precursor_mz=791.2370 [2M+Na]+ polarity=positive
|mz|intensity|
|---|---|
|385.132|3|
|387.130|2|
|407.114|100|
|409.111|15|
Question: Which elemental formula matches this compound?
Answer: C21H21ClN2O3
Question: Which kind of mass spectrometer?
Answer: Bruker timsTOF Pro 2
Question: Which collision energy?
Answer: 60 eV
Question: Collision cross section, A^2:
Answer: 278.1
